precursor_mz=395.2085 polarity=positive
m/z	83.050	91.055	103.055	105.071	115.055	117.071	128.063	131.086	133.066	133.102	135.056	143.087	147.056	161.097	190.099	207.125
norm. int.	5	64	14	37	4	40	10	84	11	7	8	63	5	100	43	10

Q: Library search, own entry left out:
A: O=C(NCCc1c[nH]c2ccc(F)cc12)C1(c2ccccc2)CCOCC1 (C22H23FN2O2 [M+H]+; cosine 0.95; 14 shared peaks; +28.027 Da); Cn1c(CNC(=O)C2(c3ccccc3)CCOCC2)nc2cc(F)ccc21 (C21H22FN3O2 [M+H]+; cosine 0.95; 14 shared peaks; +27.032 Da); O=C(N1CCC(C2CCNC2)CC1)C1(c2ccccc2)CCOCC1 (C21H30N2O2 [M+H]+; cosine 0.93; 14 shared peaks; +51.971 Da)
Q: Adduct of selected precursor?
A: [M+H]+
Q: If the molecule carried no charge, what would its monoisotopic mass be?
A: 394.2005
Q: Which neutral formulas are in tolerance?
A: C22H26N4O3 (+1.9 ppm), C14H30F4N4O2S (-3.4 ppm), C19H27F5N2O (-7.9 ppm); 72 CHNOPSFCl formulas within 10 ppm
Q: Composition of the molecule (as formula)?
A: C22H26N4O3
Q: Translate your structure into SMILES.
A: NC(=O)c1cccnc1N1CCN(C(=O)C2(c3ccccc3)CCOCC2)CC1
Q: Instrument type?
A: Bruker timsTOF Pro 2
Q: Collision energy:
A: 40 eV
Q: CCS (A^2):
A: 194.2
